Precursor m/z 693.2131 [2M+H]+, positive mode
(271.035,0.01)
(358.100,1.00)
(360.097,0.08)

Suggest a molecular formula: C17H13F3N4O. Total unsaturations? 12. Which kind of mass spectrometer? Bruker timsTOF Pro 2. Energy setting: 40 eV. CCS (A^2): 265.9.
